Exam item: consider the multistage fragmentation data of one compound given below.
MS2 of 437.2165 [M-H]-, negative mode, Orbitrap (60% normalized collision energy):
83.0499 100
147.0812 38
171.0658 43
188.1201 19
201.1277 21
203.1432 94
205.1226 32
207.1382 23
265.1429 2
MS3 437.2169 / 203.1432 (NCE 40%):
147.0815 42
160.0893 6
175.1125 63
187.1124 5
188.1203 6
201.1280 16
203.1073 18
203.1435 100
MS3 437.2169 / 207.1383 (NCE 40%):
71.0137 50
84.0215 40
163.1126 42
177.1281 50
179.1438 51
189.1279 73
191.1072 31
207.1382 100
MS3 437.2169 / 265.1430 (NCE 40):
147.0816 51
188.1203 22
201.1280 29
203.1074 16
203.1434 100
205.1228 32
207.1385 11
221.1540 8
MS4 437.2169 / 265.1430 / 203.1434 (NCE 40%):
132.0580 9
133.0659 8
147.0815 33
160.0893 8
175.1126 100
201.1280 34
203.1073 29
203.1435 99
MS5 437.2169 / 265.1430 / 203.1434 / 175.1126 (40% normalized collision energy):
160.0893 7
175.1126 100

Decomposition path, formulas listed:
C23H33O8-, minus C9H14O7 gives C14H19O-
C23H33O8-, minus C10H14O6 gives C13H19O2-
C23H33O8-, minus C8H12O4 gives C15H21O4-, minus CH2O3 gives C14H19O-, minus C2H4 gives C12H15O-
formula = C23H34O8
smiles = CC1(C)CCCC2(C)C1C(OC(=O)C=CC=CC(O)C(C)O)C=C(C(=O)O)C2(O)CO
